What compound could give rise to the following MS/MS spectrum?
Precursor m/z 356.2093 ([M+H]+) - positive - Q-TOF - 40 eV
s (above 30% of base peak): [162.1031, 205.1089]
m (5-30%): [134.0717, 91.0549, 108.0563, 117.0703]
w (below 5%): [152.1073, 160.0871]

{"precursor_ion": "C19H26N5O2+", "formula": "C19H25N5O2", "rdbe": "10", "smiles": "O=C(NC(CO)Cc1ccccc1)NC1CCCN(c2ncccn2)C1", "name": "3-(1-hydroxy-3-phenylpropan-2-yl)-1-[1-(pyrimidin-2-yl)piperidin-3-yl]urea"}
